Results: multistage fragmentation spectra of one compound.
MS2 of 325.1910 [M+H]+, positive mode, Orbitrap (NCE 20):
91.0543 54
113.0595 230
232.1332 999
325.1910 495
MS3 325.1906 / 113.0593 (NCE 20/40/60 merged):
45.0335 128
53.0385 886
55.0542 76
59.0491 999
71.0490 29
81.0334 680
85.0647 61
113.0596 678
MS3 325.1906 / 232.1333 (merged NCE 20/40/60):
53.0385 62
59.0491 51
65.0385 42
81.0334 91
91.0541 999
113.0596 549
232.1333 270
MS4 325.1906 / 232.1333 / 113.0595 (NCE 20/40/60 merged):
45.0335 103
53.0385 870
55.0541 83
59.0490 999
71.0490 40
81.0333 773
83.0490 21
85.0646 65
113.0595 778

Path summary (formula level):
C20H25N2O2+, minus C14H16N2 gives C6H9O2+
C20H25N2O2+, minus C6H7N gives C14H18NO2+, minus C8H9N gives C6H9O2+
Assigned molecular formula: C20H24N2O2
Q: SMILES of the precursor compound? COC(=O)C1(Nc2ccccc2)CCN(Cc2ccccc2)CC1
